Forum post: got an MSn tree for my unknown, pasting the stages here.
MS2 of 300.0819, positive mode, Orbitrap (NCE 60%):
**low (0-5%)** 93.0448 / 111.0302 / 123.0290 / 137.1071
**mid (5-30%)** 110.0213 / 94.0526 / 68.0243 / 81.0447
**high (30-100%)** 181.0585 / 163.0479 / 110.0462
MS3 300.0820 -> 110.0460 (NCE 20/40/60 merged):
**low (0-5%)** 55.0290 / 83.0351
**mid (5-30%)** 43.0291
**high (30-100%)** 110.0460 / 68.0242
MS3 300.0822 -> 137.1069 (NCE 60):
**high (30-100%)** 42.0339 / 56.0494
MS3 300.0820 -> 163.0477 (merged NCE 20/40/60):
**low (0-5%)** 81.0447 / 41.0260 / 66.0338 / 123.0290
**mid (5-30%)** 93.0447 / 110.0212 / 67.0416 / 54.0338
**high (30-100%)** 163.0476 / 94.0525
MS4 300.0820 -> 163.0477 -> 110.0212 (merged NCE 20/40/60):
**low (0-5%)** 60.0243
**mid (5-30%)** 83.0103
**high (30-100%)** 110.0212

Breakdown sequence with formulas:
C10H9F3N7O+ -(C7H5F3N2O)-> C3H4N5+
C10H9F3N7O+ -(C4H3N5O)-> C6H6F3N2+ -(C3H3N)-> C3H3F3N+
What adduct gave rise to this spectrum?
[M+H]+
Give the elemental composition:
C10H8F3N7O
Propose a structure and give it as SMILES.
FC(F)(F)Cn1ccc(Cc2nc(-c3ncn[nH]3)no2)n1
